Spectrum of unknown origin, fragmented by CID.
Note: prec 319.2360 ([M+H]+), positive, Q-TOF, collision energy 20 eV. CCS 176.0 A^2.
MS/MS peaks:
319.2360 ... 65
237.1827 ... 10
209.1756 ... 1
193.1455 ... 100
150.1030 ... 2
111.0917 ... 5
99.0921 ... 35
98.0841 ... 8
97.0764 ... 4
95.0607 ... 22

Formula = C15H26N8
Smiles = CCCCn1nnnc1CN1CCN(Cc2nccn2C)CC1
